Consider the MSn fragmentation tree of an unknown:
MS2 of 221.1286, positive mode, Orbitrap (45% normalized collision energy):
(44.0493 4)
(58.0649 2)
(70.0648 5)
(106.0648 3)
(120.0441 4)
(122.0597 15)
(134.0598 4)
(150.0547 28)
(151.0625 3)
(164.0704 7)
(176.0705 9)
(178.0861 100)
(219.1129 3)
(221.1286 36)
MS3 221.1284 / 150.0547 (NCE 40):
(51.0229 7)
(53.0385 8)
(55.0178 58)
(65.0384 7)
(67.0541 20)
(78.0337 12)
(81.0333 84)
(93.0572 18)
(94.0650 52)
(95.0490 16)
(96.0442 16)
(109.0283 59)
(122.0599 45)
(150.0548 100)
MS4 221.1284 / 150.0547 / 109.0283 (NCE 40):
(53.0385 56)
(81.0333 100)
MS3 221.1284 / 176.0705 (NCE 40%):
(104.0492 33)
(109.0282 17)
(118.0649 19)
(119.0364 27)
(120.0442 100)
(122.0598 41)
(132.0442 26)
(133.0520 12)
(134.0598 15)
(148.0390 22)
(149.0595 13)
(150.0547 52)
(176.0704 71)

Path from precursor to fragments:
C12H17N2O2+, minus C4H9N gives C8H8NO2+, minus C2H3N gives C6H5O2+
C12H17N2O2+, minus C2H7N gives C10H10NO2+
Which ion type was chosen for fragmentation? [M+H]+
State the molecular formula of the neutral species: C12H16N2O2
Q: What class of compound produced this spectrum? Organoheterocyclic compounds > Diazinanes > Piperazines
What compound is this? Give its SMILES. c1cc2c(c(N3CCNCC3)c1)OCCO2
Substance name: Eltoprazine
